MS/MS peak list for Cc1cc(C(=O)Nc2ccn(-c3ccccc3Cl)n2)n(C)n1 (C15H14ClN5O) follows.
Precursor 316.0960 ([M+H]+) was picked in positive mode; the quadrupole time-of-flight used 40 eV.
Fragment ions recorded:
- STRONG (> 30 %): 97.077 [C5H9N2+]	123.056 [C6H7N2O+]	142.053 [C9H6N2+]	220.028 [C10H7ClN3O+]	298.086 [C15H13ClN5+]
- MEDIUM (5–30 %): 150.011	177.022 [C9H6ClN2+]	191.038
